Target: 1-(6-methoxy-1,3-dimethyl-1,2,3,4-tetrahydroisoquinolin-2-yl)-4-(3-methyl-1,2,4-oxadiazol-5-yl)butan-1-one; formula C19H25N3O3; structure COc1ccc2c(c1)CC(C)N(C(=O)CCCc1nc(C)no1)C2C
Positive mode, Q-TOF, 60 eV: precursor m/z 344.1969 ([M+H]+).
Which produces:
145.065	100;
121.065	98;
160.089	90;
91.054	84;
146.073	76;
149.097	73;
117.070	64;
131.050	62;
83.024	45;
125.071	39;
103.054	38;
115.055	37;
128.063	37;
129.070	36;
175.112	36;
119.086	36
